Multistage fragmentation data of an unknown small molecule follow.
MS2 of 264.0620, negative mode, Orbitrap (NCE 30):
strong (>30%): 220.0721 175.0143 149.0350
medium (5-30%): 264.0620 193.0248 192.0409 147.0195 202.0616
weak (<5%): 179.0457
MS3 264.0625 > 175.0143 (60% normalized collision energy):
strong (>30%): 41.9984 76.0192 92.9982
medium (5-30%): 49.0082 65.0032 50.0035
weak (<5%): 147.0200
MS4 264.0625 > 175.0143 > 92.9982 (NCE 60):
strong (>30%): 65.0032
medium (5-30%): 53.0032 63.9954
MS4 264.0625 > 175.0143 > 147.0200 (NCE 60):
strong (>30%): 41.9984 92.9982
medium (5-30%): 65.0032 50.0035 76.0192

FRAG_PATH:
C11H10N3O5- -(C3H7NO2)-> C8H3N2O3- -(CO)-> C7H3N2O2-
ADDUCT: [M-H]-
FORMULA: C11H11N3O5
SMILES: Cc1oc2nc[nH]c(=O)c2c1C(=O)NC(C)C(=O)O
